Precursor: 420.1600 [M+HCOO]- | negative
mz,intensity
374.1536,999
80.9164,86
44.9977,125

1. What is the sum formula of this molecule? C19H25N3O3S
2. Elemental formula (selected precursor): C20H26N3O5S-
3. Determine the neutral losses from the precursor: CH2O2 (formic acid from the adduct) to 374.1536
4. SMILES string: O1CCC(CNc2ccc(S(=O)(=O)N(C)C)cn2)(c2ccccc2)CC1
5. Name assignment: N,N-dimethyl-6-{[(4-phenyloxan-4-yl)methyl]amino}pyridine-3-sulfonamide
6. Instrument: Orbitrap ID-X
7. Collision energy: NCE 15%
